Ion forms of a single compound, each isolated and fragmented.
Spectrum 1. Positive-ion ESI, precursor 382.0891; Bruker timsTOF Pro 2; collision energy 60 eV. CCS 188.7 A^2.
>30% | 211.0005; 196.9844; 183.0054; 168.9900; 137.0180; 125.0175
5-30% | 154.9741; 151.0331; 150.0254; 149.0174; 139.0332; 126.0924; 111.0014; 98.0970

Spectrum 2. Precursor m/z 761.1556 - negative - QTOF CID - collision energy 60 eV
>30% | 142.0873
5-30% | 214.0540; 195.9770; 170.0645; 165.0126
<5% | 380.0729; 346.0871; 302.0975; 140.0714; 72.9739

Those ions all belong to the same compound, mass 381.0818 from 382.0891 as [M+H]+; 381.0814 from 761.1556 as [2M-H]-.
Based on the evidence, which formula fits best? C16H19N3O4S2. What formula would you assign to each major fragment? from the [M+H]+ precursor, 211.0005 C8H7N2OS2+; 196.9844 C7H5N2OS2+; 183.0054 C7H7N2S2+; 168.9900 C6H5N2S2+; 125.0175 C5H5N2S+. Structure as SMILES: CC1CCC(C(=O)O)CN1C(=O)CSCc1cc(=O)n2ccsc2n1.
